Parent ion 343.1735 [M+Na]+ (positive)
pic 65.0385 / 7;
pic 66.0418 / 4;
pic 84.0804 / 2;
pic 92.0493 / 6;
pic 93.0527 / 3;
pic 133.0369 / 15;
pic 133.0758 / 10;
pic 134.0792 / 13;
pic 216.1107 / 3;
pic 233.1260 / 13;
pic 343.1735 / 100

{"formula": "C16H24N4O3", "fragments": "233.1260 C11H18N2NaO2+, 133.0758 C8H9N2+, 133.0369 C5H6N2NaO+, 92.0493 C6H6N+, 65.0385 C5H5+", "diagnostic_ions": "84.0804 = tetrahydropyridinium (piperidine type)", "smiles": "Cc1cnc(OC2CCN(C(=O)NCC3CCCO3)CC2)nc1", "instrument": "Orbitrap ID-X, MSn scans merged into one pseudo-MS2", "collision_energy": "NCE 20/40/45/60 merged"}
